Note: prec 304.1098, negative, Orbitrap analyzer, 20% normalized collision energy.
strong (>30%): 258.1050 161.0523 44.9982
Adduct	[M+HCOO]-
Candidate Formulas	C6H18FN5O3S (+0.6 ppm), C14H14FN3O (-1.9 ppm), C17H13N3 (+2.5 ppm), C9H14F5N3 (+3.1 ppm), C7H11F2N9 (+4.0 ppm); 7 CHNOPSFCl formulas within 5 ppm
Formula	C14H14FN3O
Fragments	258.1050 C14H13FN3O-, 161.0523 C9H6FN2-
Smiles	O=C(NCC1CC1)c1cc(-c2ccn[nH]2)ccc1F
